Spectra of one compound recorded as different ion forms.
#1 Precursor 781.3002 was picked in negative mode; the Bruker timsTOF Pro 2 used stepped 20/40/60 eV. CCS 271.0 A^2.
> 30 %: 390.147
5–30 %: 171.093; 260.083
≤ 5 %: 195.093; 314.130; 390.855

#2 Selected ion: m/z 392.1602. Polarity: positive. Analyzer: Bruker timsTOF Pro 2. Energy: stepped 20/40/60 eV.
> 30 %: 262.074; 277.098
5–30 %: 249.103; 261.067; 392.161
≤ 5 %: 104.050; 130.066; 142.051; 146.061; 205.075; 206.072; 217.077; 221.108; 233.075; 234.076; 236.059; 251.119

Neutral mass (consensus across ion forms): 391.1537 from 781.3002 as [2M-H]-; 391.1529 from 392.1602 as [M+H]+
Question: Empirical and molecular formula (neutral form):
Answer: C22H21N3O4
Question: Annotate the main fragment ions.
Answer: from the [M+H]+ precursor, 277.098 C17H13N2O2+, 262.074 C16H10N2O2+, 261.067 C16H9N2O2+, 251.119 C16H15N2O+, 249.103 C16H13N2O+
Question: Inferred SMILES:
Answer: COc1ccccc1-c1nn(-c2ccccc2)cc1C(=O)N1CCC(C(=O)O)C1
